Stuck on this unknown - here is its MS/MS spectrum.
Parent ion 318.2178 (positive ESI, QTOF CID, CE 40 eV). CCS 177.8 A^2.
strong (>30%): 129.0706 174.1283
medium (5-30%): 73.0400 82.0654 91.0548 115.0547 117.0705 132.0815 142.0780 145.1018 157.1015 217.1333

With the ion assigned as [M+H]+, the free molecule has mass 318.2178 - 1.0073 = 317.2105.
We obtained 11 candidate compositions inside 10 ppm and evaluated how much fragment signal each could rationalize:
C18H27N3O2 +0.6 ppm, 100%
C11H24FN9O +5.5 ppm, 62%
C14H23N9 +9.1 ppm, 97%
Formula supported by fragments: C18H27N3O2, +0.6 ppm, RDBE 7.
The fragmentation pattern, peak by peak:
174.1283 C12H16N+, loss of C6H12N2O2
157.1015 C12H13+, loss of C6H15N3O2
145.1018 C11H13+, loss of C7H15N3O2
132.0815 C9H10N+, loss of C9H18N2O2
129.0706 C10H9+, loss of C8H19N3O2
91.0548 C7H7+, loss of C11H21N3O2
82.0654 C5H8N+, loss of C13H20N2O2
Annotation: CC1COCC1NC(=O)N1CCC(CN)(c2ccccc2)CC1, C18H27N3O2
